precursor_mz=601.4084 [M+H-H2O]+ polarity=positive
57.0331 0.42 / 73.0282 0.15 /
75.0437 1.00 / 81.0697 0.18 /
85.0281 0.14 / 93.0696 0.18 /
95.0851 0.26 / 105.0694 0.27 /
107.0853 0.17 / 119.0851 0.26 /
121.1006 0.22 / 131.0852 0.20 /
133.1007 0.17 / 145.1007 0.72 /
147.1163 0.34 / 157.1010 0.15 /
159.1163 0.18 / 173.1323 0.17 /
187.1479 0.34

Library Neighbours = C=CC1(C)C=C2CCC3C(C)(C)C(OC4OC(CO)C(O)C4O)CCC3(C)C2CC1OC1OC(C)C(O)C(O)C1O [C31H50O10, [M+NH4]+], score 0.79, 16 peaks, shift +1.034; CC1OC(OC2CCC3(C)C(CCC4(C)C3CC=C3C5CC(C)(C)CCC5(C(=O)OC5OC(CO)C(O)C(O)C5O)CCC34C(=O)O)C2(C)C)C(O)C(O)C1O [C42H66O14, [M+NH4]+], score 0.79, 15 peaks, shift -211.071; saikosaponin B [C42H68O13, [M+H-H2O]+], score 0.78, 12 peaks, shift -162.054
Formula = C36H58O8
Precursor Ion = C36H57O7+
Fragments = 145.1007 C11H13+; 75.0437 C3H7O2+; 57.0331 C3H5O+
Class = Lipids and lipid-like molecules > Prenol lipids
Np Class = Terpenoids; Triterpenoids
Smiles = C1(O)C(C)OC(OC2CCC3(C)C(CCC4(C)C3C=CC35OCC6(CCC(C)(C)CC63)C(O)CC45C)C2(C)CO)C(O)C1O
Main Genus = Bupleurum
Instrument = Orbitrap ID-X
Collision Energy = 60% (normalized)
